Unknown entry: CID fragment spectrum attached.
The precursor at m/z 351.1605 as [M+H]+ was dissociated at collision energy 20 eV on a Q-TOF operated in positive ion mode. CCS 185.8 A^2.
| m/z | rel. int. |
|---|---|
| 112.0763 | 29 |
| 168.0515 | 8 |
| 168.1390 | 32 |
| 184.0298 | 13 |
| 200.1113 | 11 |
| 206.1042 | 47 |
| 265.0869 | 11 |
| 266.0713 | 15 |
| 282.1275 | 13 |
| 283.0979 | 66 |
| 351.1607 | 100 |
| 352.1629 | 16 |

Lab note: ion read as [M+H]+, so M = 351.1605 - 1.0073 = 350.1532 Da.
Exam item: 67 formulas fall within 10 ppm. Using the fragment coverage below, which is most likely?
C13H16F2N10 +1.4 ppm, 94%
C15H22N6O2S +2.1 ppm, 94%
C13H24FN4O4P +3.7 ppm, 94%
C10H23ClN10S +4.5 ppm, 90%
C14H26N2O6S +5.9 ppm, 94%
Fragment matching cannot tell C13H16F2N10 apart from C15H22N6O2S; the correct formula is C15H22N6O2S (+2.1 ppm, RDBE 8).
Fragment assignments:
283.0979 C10H15N6O2S+, loss of C5H8
282.1275 C13H20N3O2S+, loss of C2H3N3
266.0713 C10H12N5O2S+, loss of C5H11N
200.1113 C10H18NOS+, loss of C5H5N5O
184.0298 C5H6N5OS+, loss of C10H17NO
168.1390 C10H18NO+, loss of C5H5N5OS
112.0763 C6H10NO+, loss of C9H13N5OS
Fragments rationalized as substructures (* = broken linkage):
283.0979 *NC(=O)C(Sc1nnc(Cn2cncn2)o1)C(C)C
282.1275 *Cc1nnc(SC(C(=O)NC2CCCC2)C(C)C)o1
266.0713 *C(=O)C(Sc1nnc(Cn2cncn2)o1)C(C)C
200.1113 *SC(C(=O)NC1CCCC1)C(C)C
Answer: C15H22N6O2S, CC(C)C(Sc1nnc(Cn2cncn2)o1)C(=O)NC1CCCC1
